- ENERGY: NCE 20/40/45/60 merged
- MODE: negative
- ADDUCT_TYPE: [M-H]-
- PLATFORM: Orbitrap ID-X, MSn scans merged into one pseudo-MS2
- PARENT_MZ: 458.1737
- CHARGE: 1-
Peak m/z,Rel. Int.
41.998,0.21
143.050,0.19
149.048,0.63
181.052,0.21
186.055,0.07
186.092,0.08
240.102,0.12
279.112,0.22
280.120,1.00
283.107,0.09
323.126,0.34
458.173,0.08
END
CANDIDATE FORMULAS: C25H30ClNO5 (-0.6 ppm), C19H25N9O3S (+1.9 ppm), C26H31ClFNOS (+2.4 ppm), C23H29N3O5S (-4.0 ppm); 103 CHNOPSFCl formulas within 5 ppm
FORMULA: C23H29N3O5S
PRECURSOR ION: C23H28N3O5S-
SMILES: CC(C)CCOc1ccc(S(=O)(=O)Nc2ccc(C(=O)N3CCCC3)cc2)cc1C(N)=O
